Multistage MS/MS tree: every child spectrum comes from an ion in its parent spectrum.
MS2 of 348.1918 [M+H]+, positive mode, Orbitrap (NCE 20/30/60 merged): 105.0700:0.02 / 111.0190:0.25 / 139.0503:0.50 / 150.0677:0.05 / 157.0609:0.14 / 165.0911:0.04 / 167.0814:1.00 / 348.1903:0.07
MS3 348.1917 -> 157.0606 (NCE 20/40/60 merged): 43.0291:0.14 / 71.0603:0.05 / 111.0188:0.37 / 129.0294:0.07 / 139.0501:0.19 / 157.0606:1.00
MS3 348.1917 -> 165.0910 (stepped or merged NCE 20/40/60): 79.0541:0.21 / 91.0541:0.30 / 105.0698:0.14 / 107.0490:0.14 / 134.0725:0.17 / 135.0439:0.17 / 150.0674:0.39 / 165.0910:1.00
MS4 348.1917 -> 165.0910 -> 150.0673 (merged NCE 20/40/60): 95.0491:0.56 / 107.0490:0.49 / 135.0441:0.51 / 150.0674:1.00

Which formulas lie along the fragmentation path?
C18H26N3O4+ -(C8H13N3O2)-> C10H13O2+ -(CH3)-> C9H10O2+
Formula: C18H25N3O4
Smiles: CCOc1nn(CC)cc1C(=O)NCCc1ccc(OC)c(OC)c1
